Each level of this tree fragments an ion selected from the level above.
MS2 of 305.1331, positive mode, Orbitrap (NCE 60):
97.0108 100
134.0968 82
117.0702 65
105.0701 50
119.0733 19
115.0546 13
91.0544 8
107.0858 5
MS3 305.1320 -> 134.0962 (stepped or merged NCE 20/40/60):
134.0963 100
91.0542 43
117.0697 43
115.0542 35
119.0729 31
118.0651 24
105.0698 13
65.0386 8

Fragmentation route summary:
C16H21N2O2S+ -(C7H9NO2S)-> C9H12N+
1. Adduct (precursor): [M+H]+
2. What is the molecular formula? C16H20N2O2S
3. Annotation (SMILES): COC(CNC(=O)NCc1cccs1)c1ccccc1C
